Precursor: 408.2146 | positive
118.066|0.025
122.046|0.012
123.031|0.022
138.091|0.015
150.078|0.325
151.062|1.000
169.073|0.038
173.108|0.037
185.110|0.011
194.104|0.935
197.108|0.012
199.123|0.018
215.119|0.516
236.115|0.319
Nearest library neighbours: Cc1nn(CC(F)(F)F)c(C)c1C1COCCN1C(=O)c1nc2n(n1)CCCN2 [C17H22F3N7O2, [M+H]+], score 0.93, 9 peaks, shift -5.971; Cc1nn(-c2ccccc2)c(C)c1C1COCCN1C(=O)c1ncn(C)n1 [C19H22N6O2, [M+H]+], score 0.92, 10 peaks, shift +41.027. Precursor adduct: [M+H]+. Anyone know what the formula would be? C21H25N7O2. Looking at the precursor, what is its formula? C21H26N7O2+. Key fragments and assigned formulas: 236.115 C10H14N5O2+; 215.119 C13H15N2O+; 194.104 C8H12N5O+; 151.062 C6H7N4O+; 150.078 C6H8N5+. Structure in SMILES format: Cc1nn(-c2ccccc2)c(C)c1C1COCCN1C(=O)c1nc2n(n1)CCCN2. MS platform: Bruker timsTOF Pro 2. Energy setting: 40 eV. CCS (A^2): 204.6.
